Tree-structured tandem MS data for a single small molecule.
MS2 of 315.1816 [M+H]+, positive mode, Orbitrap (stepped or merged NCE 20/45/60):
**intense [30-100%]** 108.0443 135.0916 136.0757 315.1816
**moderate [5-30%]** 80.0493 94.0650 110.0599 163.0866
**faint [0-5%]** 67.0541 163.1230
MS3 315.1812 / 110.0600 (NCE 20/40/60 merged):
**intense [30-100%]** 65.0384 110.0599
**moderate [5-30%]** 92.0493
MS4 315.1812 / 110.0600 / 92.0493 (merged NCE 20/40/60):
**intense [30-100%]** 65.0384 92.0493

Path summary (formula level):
C17H23N4O2+, minus C11H15N3O gives C6H8NO+, minus H2O gives C6H6N+
What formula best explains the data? C17H22N4O2. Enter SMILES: c12nc(C)[nH]c1CC(C(=O)NCc1cccnc1OCC)CC2.
